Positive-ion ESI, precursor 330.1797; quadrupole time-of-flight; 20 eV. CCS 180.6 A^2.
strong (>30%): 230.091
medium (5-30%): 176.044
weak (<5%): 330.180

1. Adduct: [M+H]+
2. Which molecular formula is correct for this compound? C16H22F3N3O
3. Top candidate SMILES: FC(F)(F)c1ccnc(N2CCC(OCC3CCCC3)CC2)n1
4. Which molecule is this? 2-[4-(cyclopentylmethoxy)piperidin-1-yl]-4-(trifluoromethyl)pyrimidine
